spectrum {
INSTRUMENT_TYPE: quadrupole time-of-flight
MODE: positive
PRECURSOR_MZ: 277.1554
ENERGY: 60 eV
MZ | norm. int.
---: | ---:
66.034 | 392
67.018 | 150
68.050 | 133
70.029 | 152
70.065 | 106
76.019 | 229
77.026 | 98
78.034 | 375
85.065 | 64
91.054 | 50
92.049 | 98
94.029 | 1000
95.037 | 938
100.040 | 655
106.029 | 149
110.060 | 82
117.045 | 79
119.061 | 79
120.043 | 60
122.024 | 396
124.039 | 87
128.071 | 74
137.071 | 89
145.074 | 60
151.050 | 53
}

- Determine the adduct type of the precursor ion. [M+H]+
- Suggest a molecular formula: C15H20N2O3
- Which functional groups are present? amide; methoxy; pyridine; pyrrolidine
- Write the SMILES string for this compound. COC1CCN(C(=O)c2ccnc(OC3CCC3)c2)C1
